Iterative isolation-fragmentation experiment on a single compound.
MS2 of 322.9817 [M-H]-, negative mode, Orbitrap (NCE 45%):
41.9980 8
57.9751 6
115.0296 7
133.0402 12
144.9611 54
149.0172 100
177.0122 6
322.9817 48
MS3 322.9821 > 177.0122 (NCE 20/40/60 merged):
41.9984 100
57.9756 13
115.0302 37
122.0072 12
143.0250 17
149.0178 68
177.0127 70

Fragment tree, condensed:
C14H9Cl2N2OS- -(C6H4Cl2)-> C8H5N2OS-
Formula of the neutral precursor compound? C14H10Cl2N2OS
Give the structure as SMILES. c1c(Cl)ccc(C(=O)Nc2sc(C)c(C)c2C#N)c1Cl
